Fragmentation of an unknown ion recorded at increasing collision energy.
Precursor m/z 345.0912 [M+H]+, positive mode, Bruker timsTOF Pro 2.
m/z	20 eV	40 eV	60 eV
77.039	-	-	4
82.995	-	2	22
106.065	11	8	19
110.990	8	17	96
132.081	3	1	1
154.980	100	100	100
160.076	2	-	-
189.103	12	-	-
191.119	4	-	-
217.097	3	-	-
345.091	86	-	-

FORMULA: C17H16N2O4S
SMILES: CN(C(=O)c1ccc(C(=O)O)s1)C1CCN(c2ccccc2)C1=O
